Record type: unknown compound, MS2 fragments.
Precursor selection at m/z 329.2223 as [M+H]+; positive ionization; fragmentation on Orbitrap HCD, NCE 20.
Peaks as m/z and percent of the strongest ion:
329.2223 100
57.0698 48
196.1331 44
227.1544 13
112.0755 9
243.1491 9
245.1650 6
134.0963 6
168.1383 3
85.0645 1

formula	C20H28N2O2
groups	amide; benzene ring; piperidine
smiles	CC1Cc2ccccc2N1C(=O)C1CCN(C(=O)C(C)(C)C)CC1
